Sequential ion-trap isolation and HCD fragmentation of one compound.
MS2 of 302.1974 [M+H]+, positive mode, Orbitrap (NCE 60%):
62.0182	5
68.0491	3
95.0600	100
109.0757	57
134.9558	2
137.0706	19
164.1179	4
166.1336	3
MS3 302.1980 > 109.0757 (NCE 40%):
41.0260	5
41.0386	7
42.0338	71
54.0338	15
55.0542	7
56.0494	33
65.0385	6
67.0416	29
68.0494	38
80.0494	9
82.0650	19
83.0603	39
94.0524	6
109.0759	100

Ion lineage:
C16H24N5O+ -(C10H15N3O)-> C6H9N2+
formula	C16H23N5O
smiles	Cc1cc(C2CCN(C(=O)CCc3ccn(C)n3)CC2)n[nH]1
